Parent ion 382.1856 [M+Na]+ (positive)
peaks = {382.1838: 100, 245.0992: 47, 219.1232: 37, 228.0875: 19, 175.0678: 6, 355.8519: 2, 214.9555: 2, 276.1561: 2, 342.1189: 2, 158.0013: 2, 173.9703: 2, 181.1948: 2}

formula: C18H25N5O3
fragments: 245.0992 C10H14N4NaO2+
groups: methoxy; urea; benzene ring
smiles: COc1ccccc1CNC(=O)NCCCn1nc2n(c1=O)CCCC2
instrument: Bruker timsTOF Pro 2
collision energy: 40 eV
ccs: 188.2
